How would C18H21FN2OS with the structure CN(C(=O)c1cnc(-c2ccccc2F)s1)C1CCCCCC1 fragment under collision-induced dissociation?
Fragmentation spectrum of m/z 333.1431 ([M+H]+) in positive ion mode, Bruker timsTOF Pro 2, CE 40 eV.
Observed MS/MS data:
**Minor (below 5%)** 276.121, 239.047
**Moderate (5-30%)** 333.143, 206.008, 182.024, 178.013, 97.102
**Major (above 30% of base peak)** 237.050, 180.028
CCS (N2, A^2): 181.3
